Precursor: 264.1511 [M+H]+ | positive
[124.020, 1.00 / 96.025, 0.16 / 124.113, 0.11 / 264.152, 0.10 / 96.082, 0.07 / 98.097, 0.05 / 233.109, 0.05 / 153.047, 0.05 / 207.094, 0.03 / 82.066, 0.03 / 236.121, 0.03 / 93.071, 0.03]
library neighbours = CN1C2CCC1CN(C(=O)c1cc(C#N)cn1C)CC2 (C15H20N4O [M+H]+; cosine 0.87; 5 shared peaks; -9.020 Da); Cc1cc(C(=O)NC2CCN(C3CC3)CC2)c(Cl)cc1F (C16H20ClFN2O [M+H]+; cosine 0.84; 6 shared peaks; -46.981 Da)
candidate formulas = C14H18FN3O (+1.6 ppm), C11H19F2N3O2 (-2.7 ppm), C9H18F5N3 (+6.6 ppm), C7H15F2N9 (+7.5 ppm); 10 CHNOPSFCl formulas within 10 ppm
formula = C14H18FN3O
smiles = C1C2CCC(CCN1C(=O)c1ccncc1F)N2C
instrument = Bruker timsTOF Pro 2
collision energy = 40 eV
ccs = 157.2
